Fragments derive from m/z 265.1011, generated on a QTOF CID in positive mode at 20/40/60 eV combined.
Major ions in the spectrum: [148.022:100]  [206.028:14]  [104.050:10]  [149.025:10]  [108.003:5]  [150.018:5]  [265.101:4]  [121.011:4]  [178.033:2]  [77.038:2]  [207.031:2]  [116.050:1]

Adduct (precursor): [M+H]+. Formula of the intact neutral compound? C13H16N2O2S. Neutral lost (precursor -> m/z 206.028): C3H9N. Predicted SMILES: CC(C)NC(=O)COCc1nc2ccccc2s1.
